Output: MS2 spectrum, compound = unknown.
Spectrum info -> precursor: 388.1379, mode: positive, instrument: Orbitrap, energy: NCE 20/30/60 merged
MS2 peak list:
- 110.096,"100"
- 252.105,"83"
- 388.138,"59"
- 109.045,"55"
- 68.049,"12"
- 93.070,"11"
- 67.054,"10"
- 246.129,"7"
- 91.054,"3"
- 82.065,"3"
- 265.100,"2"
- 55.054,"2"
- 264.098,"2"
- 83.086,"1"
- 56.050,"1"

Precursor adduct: [M+H]+. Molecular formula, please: C21H22FNO3S. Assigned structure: O=C(Cc1ccc(F)cc1)N1C2CCC1CC(S(=O)(=O)c1ccccc1)C2.
